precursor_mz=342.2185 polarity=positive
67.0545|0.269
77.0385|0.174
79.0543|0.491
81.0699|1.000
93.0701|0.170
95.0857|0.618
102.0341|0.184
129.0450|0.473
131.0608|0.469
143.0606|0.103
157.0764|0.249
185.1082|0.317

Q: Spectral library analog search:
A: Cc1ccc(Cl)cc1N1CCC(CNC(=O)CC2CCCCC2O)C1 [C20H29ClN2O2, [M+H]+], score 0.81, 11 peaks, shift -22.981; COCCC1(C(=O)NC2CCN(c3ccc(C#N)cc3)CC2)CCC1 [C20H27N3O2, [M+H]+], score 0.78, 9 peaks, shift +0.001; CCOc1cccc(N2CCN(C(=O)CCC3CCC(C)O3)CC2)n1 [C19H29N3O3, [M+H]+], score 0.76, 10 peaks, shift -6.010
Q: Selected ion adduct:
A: [M+H]+
Q: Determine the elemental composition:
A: C20H27N3O2
Q: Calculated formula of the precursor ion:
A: C20H28N3O2+
Q: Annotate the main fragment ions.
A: 95.0857 C7H11+; 81.0699 C6H9+; 79.0543 C6H7+
Q: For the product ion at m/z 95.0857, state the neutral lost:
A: C13H17N3O2
Q: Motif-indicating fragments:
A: 77.0385 = phenyl
Q: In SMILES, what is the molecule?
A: N#Cc1ccc(N2CCC(NC(=O)CCC3CCC(C)O3)CC2)cc1
Q: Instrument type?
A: Bruker timsTOF Pro 2
Q: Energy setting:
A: 60 eV
Q: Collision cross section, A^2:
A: 189.0
